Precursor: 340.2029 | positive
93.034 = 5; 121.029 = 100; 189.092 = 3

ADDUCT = [M+H]+
FORMULA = C20H25N3O2
PRECURSOR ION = C20H26N3O2+
GROUPS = amide; benzene ring; piperidine; pyrazole
SMILES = O=C(c1ccc(OC2CCCC2)cc1)N1CCCC(c2ccn[nH]2)C1
INSTRUMENT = Bruker timsTOF Pro 2
COLLISION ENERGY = 40 eV
CCS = 189.1
